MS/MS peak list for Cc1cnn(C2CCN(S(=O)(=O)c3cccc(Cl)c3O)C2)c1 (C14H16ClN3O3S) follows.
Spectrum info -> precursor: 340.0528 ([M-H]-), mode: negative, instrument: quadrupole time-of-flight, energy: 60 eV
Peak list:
strong (>30%): 125.987 141.982
medium (5-30%): 81.046 [C4H5N2-]
weak (<5%): 97.993
CCS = 171.6
